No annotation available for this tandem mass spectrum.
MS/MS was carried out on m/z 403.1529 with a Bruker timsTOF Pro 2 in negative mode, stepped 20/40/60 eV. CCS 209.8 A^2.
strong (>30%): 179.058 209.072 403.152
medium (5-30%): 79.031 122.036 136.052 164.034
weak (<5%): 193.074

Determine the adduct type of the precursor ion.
[M-H]-
Which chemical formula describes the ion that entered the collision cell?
C21H19N6O3-
Which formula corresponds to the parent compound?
C21H20N6O3
Structure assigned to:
2-(1,3-dimethyl-2,6-dioxo-2,3,6,7-tetrahydro-1H-purin-7-yl)-N-[4-(phenylamino)phenyl]acetamide
Top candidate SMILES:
Cn1c(=O)c2c(ncn2CC(=O)Nc2ccc(Nc3ccccc3)cc2)n(C)c1=O
